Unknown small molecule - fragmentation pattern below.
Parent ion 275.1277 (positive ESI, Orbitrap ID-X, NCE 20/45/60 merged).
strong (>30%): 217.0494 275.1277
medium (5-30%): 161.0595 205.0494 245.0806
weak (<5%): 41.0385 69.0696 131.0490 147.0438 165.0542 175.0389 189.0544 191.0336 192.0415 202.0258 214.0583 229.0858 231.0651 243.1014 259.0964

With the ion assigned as [M+H]+, the free molecule has mass 275.1277 - 1.0073 = 274.1204.
The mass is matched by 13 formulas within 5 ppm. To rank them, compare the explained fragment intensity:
C16H18O4 -0.3 ppm, 98%
C7H20FN4O4P -0.7 ppm, 93%
C14H20F2OS +0.5 ppm, 82%
C8H20ClFN4O3 -1.4 ppm, 74%
C10H19N4O3P +3.5 ppm, 13%
Fragment-based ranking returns C16H18O4; error = -0.3 ppm, RDBE = 8.
Assigned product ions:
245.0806 C14H13O4+, loss of C2H6
217.0494 C12H9O4+, loss of C4H10
205.0494 C11H9O4+, loss of C5H10
161.0595 C10H9O2+, loss of C6H10O2
69.0696 C5H9+, loss of C11H10O4; prenyl cation
Which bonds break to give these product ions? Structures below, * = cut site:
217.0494 *Cc1c(OC)cc2oc(=O)ccc2c1OC
205.0494 *c1c(OC)cc2oc(=O)ccc2c1OC
69.0696 *CC=C(C)C
It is Toddaculin, C16H18O4; SMILES string CC(C)=CCc1c(OC)cc2oc(=O)ccc2c1OC.
Identify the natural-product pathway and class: Shikimates and Phenylpropanoids; Coumarins; Simple coumarins
List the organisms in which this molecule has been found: Toddalia asiatica
